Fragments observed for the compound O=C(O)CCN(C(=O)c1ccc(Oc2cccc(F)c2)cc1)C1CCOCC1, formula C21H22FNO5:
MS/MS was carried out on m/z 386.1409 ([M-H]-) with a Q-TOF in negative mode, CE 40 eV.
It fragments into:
MZ=111.026|INT=398[C6H4FO-]  MZ=187.056|INT=999[C12H8FO-]  MZ=314.120|INT=469[C18H17FNO3-]
CCS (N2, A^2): 195.5
